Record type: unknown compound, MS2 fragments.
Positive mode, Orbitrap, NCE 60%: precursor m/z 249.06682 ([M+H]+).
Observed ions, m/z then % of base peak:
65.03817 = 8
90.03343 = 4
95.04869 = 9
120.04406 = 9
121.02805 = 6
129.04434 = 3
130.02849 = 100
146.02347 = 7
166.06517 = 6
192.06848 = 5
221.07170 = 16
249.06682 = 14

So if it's [M+H]+, the molecule itself is 249.06682 - 1.0073 = 248.0595 Da.
We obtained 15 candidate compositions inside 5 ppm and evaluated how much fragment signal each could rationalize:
C12H9FN2O3 -0.7 ppm, 100%
C6H10FN6O2P +3.4 ppm, 100%
C15H8N2O2 +3.9 ppm, 100%
Fragment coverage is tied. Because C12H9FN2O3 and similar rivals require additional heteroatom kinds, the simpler C15H8N2O2 is chosen (+3.9 ppm; RDBE 13).
Taking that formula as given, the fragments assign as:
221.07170 C14H9N2O+, loss of carbon monoxide (CO)
192.06848 C13H8N2+, loss of C2HO2
130.02849 C8H4NO+, loss of C7H5NO
Which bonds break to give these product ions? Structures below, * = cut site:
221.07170 *c1ccccc1-n1c(*)nc2ccccc2c1=O
Identified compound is Tryptanthrin; C15H8N2O2; O=C1c2ccccc2-n2c1nc1ccccc1c2=O
Chemical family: Organoheterocyclic compounds > Diazanaphthalenes > Benzodiazines
Genus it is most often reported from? Isatis
